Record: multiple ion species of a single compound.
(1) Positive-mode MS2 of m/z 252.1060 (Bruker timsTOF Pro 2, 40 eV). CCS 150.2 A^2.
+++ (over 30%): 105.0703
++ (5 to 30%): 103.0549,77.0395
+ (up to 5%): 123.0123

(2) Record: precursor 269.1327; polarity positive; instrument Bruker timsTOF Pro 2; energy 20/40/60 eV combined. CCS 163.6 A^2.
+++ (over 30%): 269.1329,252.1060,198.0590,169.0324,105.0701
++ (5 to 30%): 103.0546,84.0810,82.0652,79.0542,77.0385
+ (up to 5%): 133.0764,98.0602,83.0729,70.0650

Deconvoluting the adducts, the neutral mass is 268.1253 from 252.1060 as [M+H-NH3]+, 268.1254 from 269.1327 as [M+H]+.
So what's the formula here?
C13H20N2O2S
Propose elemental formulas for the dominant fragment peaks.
from the [M+H-NH3]+ precursor, 105.0703 C8H9+, 103.0549 C8H7+, 77.0395 C6H5+
What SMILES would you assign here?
Cc1ccc(S(=O)(=O)N2CCCC2CN)c(C)c1
